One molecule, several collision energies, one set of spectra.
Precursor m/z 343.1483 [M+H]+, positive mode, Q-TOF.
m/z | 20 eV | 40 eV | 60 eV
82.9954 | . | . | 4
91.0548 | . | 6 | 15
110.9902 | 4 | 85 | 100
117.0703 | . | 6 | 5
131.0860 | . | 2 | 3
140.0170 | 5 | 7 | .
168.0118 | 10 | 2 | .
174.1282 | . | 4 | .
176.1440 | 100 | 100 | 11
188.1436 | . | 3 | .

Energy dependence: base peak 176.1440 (C12H18N+) at low CE -> 110.9902 (C5H3OS+) at high CE.
Fragment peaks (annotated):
176.1440 C12H18N+; 168.0118 C7H6NO2S+; 110.9902 C5H3OS+; 91.0548 C7H7+
State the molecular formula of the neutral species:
C19H22N2O2S
What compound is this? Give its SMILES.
C1CC(Cc2ccccc2)CCN1C(=O)CNC(=O)c1cccs1
